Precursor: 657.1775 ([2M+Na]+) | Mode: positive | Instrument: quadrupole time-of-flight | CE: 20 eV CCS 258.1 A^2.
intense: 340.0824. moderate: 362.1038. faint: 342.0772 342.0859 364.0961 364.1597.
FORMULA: C13H19NO6S
RDBE: 5
